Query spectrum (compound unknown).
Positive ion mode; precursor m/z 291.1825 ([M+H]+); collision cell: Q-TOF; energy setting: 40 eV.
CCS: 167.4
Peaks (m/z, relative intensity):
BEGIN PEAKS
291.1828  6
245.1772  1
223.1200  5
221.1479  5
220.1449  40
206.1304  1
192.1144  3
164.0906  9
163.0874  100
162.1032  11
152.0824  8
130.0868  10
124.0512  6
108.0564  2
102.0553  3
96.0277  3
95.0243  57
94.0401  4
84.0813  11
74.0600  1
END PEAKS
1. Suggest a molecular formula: C15H22N4O2
2. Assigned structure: CC1C(=O)NCCCN1C(=O)c1ccn(C2CCCC2)n1
